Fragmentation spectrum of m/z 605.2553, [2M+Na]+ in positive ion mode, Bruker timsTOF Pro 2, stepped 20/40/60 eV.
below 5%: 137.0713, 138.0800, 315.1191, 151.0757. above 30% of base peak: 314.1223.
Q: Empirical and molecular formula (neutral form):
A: C13H17N5O3
Q: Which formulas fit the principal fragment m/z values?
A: 314.1223 C13H17N5NaO3+, 137.0713 C7H9N2O+
Q: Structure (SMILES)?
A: Cc1nn(C)c(C)c1C(=O)N1CCOCC1c1ncon1
